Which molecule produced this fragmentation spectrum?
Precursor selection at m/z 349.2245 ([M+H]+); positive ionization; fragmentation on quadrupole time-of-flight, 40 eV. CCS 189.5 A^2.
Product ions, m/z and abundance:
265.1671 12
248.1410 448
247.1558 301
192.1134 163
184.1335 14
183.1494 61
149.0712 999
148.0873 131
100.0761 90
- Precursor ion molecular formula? C18H29N4O3+
- From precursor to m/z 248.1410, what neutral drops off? C5H11NO
- What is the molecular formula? C18H28N4O3
- RDB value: 7
- What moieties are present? amide, morpholine, pyrazole
- Resolved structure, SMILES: C(=O)(CCCC)NCC1COCCN1C(=O)c1cc(C2CC2)n(C)n1
